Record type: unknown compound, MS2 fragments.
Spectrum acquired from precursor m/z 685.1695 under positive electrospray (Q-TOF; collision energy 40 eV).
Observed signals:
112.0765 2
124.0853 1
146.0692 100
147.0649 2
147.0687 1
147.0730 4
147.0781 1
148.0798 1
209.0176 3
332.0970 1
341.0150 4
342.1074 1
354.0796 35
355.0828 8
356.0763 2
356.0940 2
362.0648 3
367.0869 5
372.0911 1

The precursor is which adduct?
[2M+Na]+
Molecular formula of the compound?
C15H14FN5OS
Structure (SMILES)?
c1nccnc1CN(C)C(=O)Nc1nc2cc(F)c(C)cc2s1
Assigned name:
3-(5-fluoro-6-methyl-1,3-benzothiazol-2-yl)-1-methyl-1-[(pyrazin-2-yl)methyl]urea
